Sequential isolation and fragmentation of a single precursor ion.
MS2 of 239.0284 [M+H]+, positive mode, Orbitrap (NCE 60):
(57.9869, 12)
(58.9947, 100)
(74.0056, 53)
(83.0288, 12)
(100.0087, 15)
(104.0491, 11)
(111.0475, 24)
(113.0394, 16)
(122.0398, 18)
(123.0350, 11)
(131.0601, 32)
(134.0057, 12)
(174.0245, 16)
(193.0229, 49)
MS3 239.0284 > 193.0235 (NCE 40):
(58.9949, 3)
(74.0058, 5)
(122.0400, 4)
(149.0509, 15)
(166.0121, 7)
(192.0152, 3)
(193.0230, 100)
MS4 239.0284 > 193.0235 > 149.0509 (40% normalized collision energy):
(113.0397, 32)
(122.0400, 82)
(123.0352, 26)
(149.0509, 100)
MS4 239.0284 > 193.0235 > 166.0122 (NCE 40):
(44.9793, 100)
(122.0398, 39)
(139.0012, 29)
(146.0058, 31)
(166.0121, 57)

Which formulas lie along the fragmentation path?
C10H8FN2O2S+ -(CH2O2)-> C9H6FN2S+ -(CS)-> C8H6FN2+
C10H8FN2O2S+ -(CH2O2)-> C9H6FN2S+ -(CHN)-> C8H5FNS+
Top-ranked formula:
C10H7FN2O2S
Proposed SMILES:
O=C(O)c1ccc(Nc2nccs2)cc1F
